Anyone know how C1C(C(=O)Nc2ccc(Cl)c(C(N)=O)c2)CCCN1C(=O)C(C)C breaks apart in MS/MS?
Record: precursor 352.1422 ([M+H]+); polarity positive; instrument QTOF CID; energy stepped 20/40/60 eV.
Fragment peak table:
MAJOR:
84.081, 112.076, 335.116, 182.118, 282.101, 352.143
MODERATE:
154.123
